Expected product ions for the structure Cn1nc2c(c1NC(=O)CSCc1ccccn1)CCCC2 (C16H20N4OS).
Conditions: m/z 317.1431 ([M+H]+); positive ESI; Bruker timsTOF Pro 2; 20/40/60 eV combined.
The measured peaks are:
Intense, >30%: 124.0222 [C6H6NS+], 138.0381 [C7H8NS+], 152.1188 [C8H14N3+], 166.0326 [C8H8NOS+], 169.0802, 196.0909 [C9H14N3S+], 224.0857 [C10H14N3OS+], 317.1433 [C16H21N4OS+] | Moderate, 5-30%: 92.0499 [C6H6N+], 94.0652 [C6H8N+], 110.0717 [C5H8N3+], 127.0331, 136.0515 [C6H6N3O+], 150.1035 [C8H12N3+], 178.0982 [C9H12N3O+], 194.1294 [C10H16N3O+] | Faint, <5%: 80.0496 [C5H6N+], 121.0766 [C7H9N2+], 135.0922 [C8H11N2+], 176.1190 [C10H14N3+]
CCS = 178.0
